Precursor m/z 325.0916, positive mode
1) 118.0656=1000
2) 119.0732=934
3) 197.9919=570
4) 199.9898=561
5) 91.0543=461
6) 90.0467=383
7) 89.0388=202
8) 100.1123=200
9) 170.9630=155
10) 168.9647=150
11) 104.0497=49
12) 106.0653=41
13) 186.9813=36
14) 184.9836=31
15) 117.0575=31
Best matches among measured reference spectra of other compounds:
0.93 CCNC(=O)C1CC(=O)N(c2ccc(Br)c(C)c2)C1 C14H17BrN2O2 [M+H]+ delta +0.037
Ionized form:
[M+H]+
What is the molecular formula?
C15H21BrN2O
In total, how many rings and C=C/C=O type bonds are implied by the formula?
6
Structural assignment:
Cc1cc(NCC(=O)N2CCCCCC2)ccc1Br
Putative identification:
1-(azepan-1-yl)-2-[(4-bromo-3-methylphenyl)amino]ethan-1-one
Which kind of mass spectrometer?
Bruker timsTOF Pro 2
Energy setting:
60 eV
Collision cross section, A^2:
172.8
